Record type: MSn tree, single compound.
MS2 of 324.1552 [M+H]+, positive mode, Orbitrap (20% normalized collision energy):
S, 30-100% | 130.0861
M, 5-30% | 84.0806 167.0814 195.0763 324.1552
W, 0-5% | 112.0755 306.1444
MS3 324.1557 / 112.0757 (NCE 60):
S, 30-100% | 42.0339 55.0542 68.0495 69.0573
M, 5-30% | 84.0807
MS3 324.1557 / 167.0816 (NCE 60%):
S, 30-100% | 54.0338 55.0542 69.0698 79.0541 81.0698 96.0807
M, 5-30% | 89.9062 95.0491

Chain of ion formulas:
C15H22N3O5+, minus C9H12N2O4 gives C6H10NO+
C15H22N3O5+, minus C7H11NO3 gives C8H11N2O2+
Q: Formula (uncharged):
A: C15H21N3O5
Q: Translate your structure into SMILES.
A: C1CN(C(=O)C2CCC3(CC2)NC(=O)NC3=O)CC1(C)C(=O)O
